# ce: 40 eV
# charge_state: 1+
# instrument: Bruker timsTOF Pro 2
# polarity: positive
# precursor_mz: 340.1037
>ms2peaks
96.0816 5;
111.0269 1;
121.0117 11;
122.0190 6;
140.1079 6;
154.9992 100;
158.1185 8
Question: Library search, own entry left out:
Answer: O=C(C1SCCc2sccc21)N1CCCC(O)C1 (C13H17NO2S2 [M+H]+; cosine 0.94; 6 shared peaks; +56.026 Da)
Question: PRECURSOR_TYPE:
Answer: [M+H]+
Question: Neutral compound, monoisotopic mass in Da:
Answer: 339.0963
Question: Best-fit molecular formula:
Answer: C16H21NO3S2
Question: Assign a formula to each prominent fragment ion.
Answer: 158.1185 C8H16NO2+, 154.9992 C7H7S2+, 140.1079 C8H14NO+, 122.0190 C7H6S+, 121.0117 C7H5S+, 96.0816 C6H10N+
Question: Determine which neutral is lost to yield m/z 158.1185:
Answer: C8H6OS2
Question: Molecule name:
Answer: 3-(1-{4H,6H,7H-thieno[3,2-c]thiopyran-4-carbonyl}piperidin-3-yl)propanoic acid
Question: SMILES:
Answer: O=C(O)CCC1CCCN(C(=O)C2SCCc3sccc32)C1
